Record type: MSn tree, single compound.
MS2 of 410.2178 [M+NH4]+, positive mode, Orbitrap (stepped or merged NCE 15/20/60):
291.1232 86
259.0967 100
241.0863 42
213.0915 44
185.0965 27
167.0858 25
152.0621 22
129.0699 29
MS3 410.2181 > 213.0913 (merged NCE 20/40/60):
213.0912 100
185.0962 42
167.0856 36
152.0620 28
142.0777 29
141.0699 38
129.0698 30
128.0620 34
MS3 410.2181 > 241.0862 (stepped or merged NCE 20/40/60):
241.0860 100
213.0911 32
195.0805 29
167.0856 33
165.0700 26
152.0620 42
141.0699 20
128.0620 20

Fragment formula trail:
C21H32NO7+ -(C7H19NO5)-> C14H13O2+
C21H32NO7+ -(C6H19NO4)-> C15H13O3+
{"formula": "C21H28O7", "class": "Lipids and lipid-like molecules > Prenol lipids > Terpene lactones", "smiles": "C12C(=C)C(=O)OC1C=C(CO)CCC=C(C=O)C(OC)C2OC(=O)C(C)CC", "reported_from": "Lecocarpus lecocarpoides, Acanthospermum hispidum"}
